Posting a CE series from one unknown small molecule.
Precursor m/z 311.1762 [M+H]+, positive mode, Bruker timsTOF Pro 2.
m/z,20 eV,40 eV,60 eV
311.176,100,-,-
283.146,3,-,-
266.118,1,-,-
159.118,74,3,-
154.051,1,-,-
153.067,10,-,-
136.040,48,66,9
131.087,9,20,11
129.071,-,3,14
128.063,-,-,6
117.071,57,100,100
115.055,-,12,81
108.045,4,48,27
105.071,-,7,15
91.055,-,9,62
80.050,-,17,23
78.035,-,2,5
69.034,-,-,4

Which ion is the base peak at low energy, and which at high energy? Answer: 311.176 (C19H23N2O2+) and 117.071 (C9H9+), respectively.
Assigned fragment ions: 159.118 C12H15+, 153.067 C7H9N2O2+, 136.040 C7H6NO2+, 131.087 C10H11+, 129.071 C10H9+, 117.071 C9H9+, 115.055 C9H7+, 108.045 C6H6NO+. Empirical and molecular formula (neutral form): C19H22N2O2. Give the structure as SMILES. O=C(NCC1CCc2ccccc2CC1)c1ncoc1C1CC1.
